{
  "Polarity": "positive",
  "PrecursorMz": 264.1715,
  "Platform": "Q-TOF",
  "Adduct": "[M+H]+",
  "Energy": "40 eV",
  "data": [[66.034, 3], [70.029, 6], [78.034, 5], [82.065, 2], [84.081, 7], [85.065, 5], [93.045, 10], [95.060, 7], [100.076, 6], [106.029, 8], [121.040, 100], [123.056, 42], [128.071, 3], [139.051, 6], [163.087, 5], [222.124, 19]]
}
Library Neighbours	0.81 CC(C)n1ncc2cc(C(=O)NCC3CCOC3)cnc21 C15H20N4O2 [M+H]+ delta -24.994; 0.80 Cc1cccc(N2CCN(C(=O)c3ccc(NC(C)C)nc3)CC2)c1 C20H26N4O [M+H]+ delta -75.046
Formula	C14H21N3O2
Precursor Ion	C14H22N3O2+
Fragments	222.124 C11H16N3O2+, 123.056 C6H7N2O+, 121.040 C6H5N2O+, 106.029 C6H4NO+, 100.076 C5H10NO+, 95.060 C5H7N2+, 93.045 C5H5N2+, 84.081 C5H10N+
Groups	amide, alcohol, pyridine, pyrrolidine
Name	[(2R)-1-{6-[(propan-2-yl)amino]pyridine-3-carbonyl}pyrrolidin-2-yl]methanol
Smiles	C1CC(CO)N(C(=O)c2ccc(NC(C)C)nc2)C1
